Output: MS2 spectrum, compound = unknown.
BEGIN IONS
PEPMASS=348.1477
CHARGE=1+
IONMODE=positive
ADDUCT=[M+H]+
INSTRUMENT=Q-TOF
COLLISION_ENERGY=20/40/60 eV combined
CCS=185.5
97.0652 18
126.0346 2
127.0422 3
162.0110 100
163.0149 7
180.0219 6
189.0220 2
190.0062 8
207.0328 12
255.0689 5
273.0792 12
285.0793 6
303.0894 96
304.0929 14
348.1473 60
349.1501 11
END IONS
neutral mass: 347.1401
precursor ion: C18H23ClN3O2+
neutral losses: C2H7N (dimethylamine or ethylamine) to 303.0894
formula: C18H22ClN3O2
groups: amide, tertiary amine, benzene ring, pyridine, aryl chloride
smiles: CN(C)C1(CNC(=O)c2ccc3ccc(Cl)cc3n2)CCOCC1
name: 7-chloro-N-{[4-(dimethylamino)oxan-4-yl]methyl}quinoline-2-carboxamide
